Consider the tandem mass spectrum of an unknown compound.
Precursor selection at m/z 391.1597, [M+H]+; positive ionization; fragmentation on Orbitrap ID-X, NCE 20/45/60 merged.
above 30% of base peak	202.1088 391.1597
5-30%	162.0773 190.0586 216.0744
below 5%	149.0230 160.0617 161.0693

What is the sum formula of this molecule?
C17H17F3N8
Q: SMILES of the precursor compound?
FC(F)(F)c1ccnc(N2CCN(c3ncnc4c3ncn4C3CC3)CC2)n1
